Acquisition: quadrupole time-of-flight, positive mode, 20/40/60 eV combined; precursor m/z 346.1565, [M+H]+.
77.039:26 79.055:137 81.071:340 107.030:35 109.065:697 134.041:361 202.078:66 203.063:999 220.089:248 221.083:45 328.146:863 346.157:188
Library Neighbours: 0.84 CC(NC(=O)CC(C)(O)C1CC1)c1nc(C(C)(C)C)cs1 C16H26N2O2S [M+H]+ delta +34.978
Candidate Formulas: C18H20FN3O3 (+1.0 ppm), C18H20F5N (-6.9 ppm), C14H26ClF2NO4 (-7.6 ppm), C10H21F2N5O6 (+9.4 ppm); 56 CHNOPSFCl formulas within 10 ppm
Formula: C18H20FN3O3
Fragments: 328.146 C18H19FN3O2+; 220.089 C11H11FN3O+; 203.063 C11H8FN2O+; 202.078 C11H9FN3+; 81.071 C6H9+
Smiles: c1cc(F)ccc1-c1cc(C(=O)NC2CCCCC2C(=O)O)nn1C
Name: rac-(1R,2S)-2-[5-(4-fluorophenyl)-1-methyl-1H-pyrazole-3-amido]cyclohexane-1-carboxylic acid
